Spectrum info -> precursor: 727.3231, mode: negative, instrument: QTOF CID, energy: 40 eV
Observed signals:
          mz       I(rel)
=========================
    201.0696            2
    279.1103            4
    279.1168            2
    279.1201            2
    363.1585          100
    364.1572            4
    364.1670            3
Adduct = [2M-H]-
Formula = C19H20N6O2
Fragments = 363.1585 C19H19N6O2-
Smiles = Cc1ccc(C(=O)NC(C)c2nnnn2C)cc1NC(=O)c1ccccc1
